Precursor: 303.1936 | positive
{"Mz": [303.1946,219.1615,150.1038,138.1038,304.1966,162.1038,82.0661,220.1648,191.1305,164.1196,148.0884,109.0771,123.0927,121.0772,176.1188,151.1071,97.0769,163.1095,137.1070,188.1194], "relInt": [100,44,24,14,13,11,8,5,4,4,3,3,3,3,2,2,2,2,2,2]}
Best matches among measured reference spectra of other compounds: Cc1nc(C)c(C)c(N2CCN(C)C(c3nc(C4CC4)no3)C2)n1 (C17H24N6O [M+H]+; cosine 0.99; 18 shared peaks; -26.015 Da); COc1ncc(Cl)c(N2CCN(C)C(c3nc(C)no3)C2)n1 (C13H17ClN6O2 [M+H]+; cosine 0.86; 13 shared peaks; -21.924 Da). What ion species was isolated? [M+H]+. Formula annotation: C15H22N6O. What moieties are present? tertiary amine; piperazine; pyrimidine. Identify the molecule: 2,4,5-trimethyl-6-[4-methyl-3-(3-methyl-1,2,4-oxadiazol-5-yl)piperazin-1-yl]pyrimidine. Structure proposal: Cc1noc(C2CN(c3nc(C)nc(C)c3C)CCN2C)n1. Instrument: Bruker timsTOF Pro 2. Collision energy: 20/40/60 eV combined. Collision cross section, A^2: 167.5.
